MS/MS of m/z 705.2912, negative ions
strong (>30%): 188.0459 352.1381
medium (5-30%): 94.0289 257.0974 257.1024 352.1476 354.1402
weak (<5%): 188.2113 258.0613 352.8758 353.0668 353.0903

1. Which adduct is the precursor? [2M-H]-
2. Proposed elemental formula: C18H19N5O3
3. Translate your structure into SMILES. O=C(Cc1c(C)[nH]c2ccnn2c1=O)N1CCC(Oc2ccncc2)C1
4. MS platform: Bruker timsTOF Pro 2
5. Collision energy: 60 eV
6. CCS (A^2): 259.3
